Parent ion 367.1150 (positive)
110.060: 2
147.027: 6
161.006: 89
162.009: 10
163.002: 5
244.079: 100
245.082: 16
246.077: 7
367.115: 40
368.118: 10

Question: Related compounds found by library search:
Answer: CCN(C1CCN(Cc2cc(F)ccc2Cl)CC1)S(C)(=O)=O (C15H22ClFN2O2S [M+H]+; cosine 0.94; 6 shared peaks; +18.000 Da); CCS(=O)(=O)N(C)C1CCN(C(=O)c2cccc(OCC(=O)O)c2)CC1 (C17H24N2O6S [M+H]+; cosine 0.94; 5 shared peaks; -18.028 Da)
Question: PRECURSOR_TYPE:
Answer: [M+H]+
Question: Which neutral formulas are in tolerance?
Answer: C15H23ClO8 (-1.2 ppm), C17H22N2O3S2 (+1.5 ppm), C13H23Cl2F3N2O2 (-3.1 ppm), C15H24Cl2N2O4 (-9.8 ppm); 132 CHNOPSFCl formulas within 10 ppm
Question: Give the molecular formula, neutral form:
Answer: C17H22N2O3S2
Question: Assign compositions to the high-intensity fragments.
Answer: 244.079 C14H14NOS+; 161.006 C9H5OS+
Question: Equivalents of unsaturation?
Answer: 8
Question: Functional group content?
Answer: amide, sulfonamide, benzene ring, piperidine, thiophene
Question: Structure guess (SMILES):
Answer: CCN(C1CCN(C(=O)c2cc3ccccc3s2)CC1)S(C)(=O)=O
Question: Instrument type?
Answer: Bruker timsTOF Pro 2
Question: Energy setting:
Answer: 20 eV
Question: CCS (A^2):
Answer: 184.8
